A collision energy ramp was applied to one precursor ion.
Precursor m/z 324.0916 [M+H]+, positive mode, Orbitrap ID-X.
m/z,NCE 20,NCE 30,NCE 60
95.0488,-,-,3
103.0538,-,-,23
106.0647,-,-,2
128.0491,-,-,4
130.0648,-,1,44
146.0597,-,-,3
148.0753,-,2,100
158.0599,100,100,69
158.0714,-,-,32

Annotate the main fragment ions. 158.0599 C10H8NO+; 130.0648 C9H8N+
Which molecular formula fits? C16H13N5OS
Structural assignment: Cn1ccc2c(C(=O)Nc3cn[nH]c3-c3nccs3)cccc21
